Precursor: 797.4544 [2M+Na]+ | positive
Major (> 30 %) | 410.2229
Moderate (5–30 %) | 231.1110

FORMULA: C22H30FN3O2
INSTRUMENT: Bruker timsTOF Pro 2
COLLISION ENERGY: 60 eV
CCS: 277.4
